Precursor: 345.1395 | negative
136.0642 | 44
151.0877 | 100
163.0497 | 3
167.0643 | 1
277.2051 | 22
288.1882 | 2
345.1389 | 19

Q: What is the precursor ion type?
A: [M-H]-
Q: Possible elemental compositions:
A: C17H22N4O2S (+1.2 ppm), C14H26ClF3N2S (+3.0 ppm), C17H27FO2S2 (+9.0 ppm); 69 CHNOPSFCl formulas within 10 ppm
Q: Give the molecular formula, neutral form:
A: C17H22N4O2S
Q: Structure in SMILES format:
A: CCc1nc(OC)ccc1NC(=O)N1CCC(c2nc(C)cs2)C1
Q: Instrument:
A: Bruker timsTOF Pro 2
Q: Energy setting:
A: 20 eV
Q: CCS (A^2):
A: 191.5
